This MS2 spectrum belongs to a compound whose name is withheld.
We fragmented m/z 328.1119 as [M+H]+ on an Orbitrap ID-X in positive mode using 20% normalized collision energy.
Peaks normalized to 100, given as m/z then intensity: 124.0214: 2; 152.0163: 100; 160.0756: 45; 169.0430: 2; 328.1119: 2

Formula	C17H17N3O2S
Smiles	O=C(CSc1ccccn1)NCc1ccc2c(c1)CCC(=O)N2
